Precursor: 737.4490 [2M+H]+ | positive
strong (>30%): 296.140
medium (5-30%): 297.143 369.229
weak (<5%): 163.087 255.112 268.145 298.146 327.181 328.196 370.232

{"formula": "C21H28N4O2", "precursor_ion": "C42H57N8O4+", "fragments": "369.229 C21H29N4O2+, 296.140 C17H18N3O2+", "smiles": "Cc1ncc(C(=O)Nc2ccc(C)c(C(=O)N(C)C(C)C)c2)c(C(C)C)n1", "instrument": "Bruker timsTOF Pro 2", "collision_energy": "60 eV", "ccs": "274.7"}
